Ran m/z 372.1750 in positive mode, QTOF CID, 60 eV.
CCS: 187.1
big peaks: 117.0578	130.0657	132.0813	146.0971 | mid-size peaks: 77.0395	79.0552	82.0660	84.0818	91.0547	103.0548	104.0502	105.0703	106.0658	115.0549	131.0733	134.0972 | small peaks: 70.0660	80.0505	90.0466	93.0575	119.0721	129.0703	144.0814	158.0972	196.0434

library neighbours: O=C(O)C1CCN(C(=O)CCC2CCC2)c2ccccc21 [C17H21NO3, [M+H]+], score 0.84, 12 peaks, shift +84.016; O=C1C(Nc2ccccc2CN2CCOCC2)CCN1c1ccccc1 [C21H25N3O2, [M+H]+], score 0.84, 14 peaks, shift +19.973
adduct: [M+H]+
formula: C20H25N3O2S
precursor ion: C20H26N3O2S+
fragments: 146.0971 C10H12N+, 132.0813 C9H10N+, 130.0657 C9H8N+, 117.0578 C8H7N+, 105.0703 C8H9+
diagnostic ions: 91.0547 = benzyl/tropylium, 84.0818 = tetrahydropyridinium (piperidine type), 77.0395 = phenyl
smiles: O=S(=O)(N1CCc2ccccc2C1)N1CCCC(Nc2ccccc2)C1
